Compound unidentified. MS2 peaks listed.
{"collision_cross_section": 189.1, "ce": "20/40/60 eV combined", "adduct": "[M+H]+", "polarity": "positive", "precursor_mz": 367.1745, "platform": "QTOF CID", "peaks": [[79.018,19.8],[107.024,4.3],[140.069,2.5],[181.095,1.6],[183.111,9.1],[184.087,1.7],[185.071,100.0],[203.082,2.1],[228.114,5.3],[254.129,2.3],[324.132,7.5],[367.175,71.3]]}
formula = C18H21F3N4O
smiles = CC(N1CCN(C(=O)c2cc(Cc3ccccc3)n[nH]2)CC1)C(F)(F)F
